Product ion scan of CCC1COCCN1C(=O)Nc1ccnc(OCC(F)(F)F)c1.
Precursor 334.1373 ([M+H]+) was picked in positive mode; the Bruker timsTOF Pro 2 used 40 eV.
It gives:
<mz>116.108 119.025 136.027 199.032 219.038</mz>
<intensity>0.02 0.11 0.03 0.21 1.00</intensity>
CCS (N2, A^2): 177.9
